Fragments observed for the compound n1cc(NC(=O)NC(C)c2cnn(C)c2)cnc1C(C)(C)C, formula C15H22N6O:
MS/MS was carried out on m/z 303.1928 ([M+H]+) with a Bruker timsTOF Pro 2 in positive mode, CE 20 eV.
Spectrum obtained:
(109.077;100) [C6H9N2+] (112.051;4) (126.103;12) [C6H12N3+] (152.119;14) [C8H14N3+] (178.098;68) [C9H12N3O+]
(180.112;3) (193.109;2) [C9H13N4O+] (195.125;31) [C9H15N4O+] (303.193;87) [C15H23N6O+]
Collision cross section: 180.5
